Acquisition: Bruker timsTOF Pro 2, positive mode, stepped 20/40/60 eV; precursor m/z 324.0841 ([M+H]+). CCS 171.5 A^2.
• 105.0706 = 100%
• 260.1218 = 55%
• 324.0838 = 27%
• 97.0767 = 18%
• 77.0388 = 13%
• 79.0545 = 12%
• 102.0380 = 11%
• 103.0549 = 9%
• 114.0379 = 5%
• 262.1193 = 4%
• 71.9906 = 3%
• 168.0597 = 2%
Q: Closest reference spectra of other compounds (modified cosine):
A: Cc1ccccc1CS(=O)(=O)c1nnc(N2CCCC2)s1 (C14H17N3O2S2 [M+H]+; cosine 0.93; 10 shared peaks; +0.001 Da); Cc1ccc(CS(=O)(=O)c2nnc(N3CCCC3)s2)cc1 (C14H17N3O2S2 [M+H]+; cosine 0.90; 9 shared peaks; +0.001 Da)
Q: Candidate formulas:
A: C8H16F3N3O5S (+1.7 ppm), C14H17N3O2S2 (+1.9 ppm), C10H13F3N5O2P (+2.9 ppm), C11H16ClF2N5S (-4.6 ppm); 68 CHNOPSFCl formulas within 10 ppm
Q: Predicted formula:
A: C14H17N3O2S2
Q: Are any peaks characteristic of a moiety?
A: 77.0388 = phenyl
Q: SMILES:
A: n1nc(N2CCCC2)sc1S(=O)(=O)Cc1cccc(C)c1
